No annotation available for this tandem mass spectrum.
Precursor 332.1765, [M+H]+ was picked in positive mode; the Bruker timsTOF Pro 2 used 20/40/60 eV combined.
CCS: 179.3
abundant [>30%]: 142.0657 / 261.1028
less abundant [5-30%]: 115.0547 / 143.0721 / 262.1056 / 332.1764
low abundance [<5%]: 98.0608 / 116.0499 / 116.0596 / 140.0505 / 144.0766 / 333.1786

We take [M+H]+, so the intact neutral weighs 332.1765 - 1.0073 = 331.1692 Da.
formula_candidates=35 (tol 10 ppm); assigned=C21H21N3O; error=+2.3 ppm; rdbe=13
Going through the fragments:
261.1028 C17H13N2O+, loss of pyrrolidine (C4H9N)
142.0657 C10H8N+, loss of C11H14N2O
Annotated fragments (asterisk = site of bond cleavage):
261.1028 *C(=O)c1ccc(NCc2cnc3ccccc3c2)cc1
142.0657 *Cc1cnc2ccccc2c1
This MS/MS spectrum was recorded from O=C(c1ccc(NCc2cnc3ccccc3c2)cc1)N1CCCC1, which has the formula C21H21N3O.
